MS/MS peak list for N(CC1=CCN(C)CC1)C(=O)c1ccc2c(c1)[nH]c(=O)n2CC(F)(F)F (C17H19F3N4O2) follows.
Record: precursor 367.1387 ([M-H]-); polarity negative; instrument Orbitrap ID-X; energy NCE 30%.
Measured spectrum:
#MZ | I | Ion
269.1398 | 2 | C15H17N4O-
299.1311 | 17 | C16H16FN4O-
321.1465 | 13 | 
327.1260 | 2 | C17H16FN4O2-
347.1323 | 100 | C17H17F2N4O2-
367.1390 | 4 | C17H18F3N4O2-
